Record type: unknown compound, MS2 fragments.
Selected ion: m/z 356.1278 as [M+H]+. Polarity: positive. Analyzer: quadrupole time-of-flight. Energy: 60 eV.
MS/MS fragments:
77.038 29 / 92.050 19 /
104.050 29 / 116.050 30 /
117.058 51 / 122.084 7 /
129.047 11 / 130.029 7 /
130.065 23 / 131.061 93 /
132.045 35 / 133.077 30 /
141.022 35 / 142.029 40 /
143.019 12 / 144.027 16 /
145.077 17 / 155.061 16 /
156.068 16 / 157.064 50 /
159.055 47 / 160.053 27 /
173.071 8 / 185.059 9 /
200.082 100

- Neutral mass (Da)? 355.1200
- Assign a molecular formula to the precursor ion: C18H19ClN5O+
- Which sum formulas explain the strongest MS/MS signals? 200.082 C11H10N3O+, 141.022 C6H6ClN2+, 133.077 C8H9N2+, 132.045 C8H6NO+, 131.061 C8H7N2+
- Assignment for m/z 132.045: C8H6NO+
- Which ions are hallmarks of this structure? 77.038 = phenyl
- Formula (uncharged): C18H18ClN5O
- Hydrogen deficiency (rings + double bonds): 12
- Which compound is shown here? 5-chloro-N-(3-methyl-1-phenyl-1H-pyrazol-5-yl)-2-(propan-2-yl)pyrimidine-4-carboxamide
- Annotated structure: Cc1cc(NC(=O)c2nc(C(C)C)ncc2Cl)n(-c2ccccc2)n1
